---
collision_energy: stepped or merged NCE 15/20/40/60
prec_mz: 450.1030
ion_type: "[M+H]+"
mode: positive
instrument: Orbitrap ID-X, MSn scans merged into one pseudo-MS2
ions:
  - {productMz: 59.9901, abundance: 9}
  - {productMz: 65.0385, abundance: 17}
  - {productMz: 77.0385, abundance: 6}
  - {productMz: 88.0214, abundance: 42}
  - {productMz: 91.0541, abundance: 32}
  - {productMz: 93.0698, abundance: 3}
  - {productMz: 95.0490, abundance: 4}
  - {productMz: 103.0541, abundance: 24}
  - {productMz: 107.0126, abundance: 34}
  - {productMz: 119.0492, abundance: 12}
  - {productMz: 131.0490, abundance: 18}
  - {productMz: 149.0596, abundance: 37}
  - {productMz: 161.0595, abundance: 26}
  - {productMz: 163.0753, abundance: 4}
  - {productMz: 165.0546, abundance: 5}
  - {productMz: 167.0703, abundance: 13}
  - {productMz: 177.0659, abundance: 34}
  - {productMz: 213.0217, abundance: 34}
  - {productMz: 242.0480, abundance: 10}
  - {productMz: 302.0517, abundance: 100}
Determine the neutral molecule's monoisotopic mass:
449.0967
What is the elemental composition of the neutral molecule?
C21H23NO6S2
Major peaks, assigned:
302.0517 C12H16NO4S2+, 213.0217 C9H9O4S+, 161.0595 C10H9O2+, 149.0596 C9H9O2+, 107.0126 C6H3O2+, 103.0541 C8H7+, 91.0541 C7H7+, 88.0214 C3H6NS+
Best-matching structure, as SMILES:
O=S(=O)(c1ccc2c(c1)OCCCO2)N1CCSC(c2ccc3c(c2)OCO3)CC1
